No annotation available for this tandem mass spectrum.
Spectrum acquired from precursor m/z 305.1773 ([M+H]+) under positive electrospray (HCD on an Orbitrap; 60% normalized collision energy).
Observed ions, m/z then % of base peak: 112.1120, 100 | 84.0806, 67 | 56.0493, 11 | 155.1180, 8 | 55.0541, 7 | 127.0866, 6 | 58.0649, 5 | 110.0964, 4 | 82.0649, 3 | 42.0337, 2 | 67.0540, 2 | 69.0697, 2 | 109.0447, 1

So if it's [M+H]+, the molecule itself is 305.1773 - 1.0073 = 304.1700 Da.
Note: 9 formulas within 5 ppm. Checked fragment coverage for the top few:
C16H21FN4O +0.3 ppm, 100%
C18H25ClN2 -2.0 ppm, 93%
C13H22F2N4O2 -3.5 ppm, 100%
C19H20N4 +4.0 ppm, 93%
C11H21F5N4 +4.6 ppm, 89%
Both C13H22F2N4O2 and C16H21FN4O rationalize the MS/MS pattern to the same extent, and the correct formula is C16H21FN4O (+0.3 ppm, RDBE 8).
Fragment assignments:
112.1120 C7H14N+, loss of C9H8FN3O
110.0964 C7H12N+, loss of C9H10FN3O
84.0806 C5H10N+, loss of C11H12FN3O
58.0649 C3H8N+, loss of C13H14FN3O
56.0493 C3H6N+, loss of C13H16FN3O
55.0541 C4H7+, loss of C12H15FN4O
Proposed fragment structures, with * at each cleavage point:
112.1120 *CC1CCCN1CC
110.0964 *CC1CCCN1CC
58.0649 *CN(*)CC
56.0493 *CN(*)CC
The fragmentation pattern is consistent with CCN1CCCC1CNc1nnc(Cc2ccccc2F)o1, formula C16H21FN4O.
